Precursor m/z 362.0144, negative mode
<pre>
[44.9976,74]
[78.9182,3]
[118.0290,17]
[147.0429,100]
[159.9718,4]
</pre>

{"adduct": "[M+HCOO]-", "neutral_mass": "317.0164", "formula": "C14H12BrN3O", "smiles": "Brc1ccc(CNc2cc(-c3ccco3)[nH]n2)cc1", "instrument": "Orbitrap ID-X", "collision_energy": "NCE 60%"}
